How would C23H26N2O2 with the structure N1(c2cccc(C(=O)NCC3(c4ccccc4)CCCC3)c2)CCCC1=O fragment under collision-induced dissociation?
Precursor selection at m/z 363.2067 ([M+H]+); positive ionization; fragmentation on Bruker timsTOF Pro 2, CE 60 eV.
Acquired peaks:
[91.0544 <100%> | 160.0759 <83%> | 188.0710 <22%> | 132.0448 <16%> | 115.0544 <13%> | 117.0702 <13%> | 104.0496 <11%> | 117.0575 <11%> | 132.0812 <9%> | 162.0907 <6%> | 118.0662 <5%> | 81.0700 <4%>]
CCS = 190.7
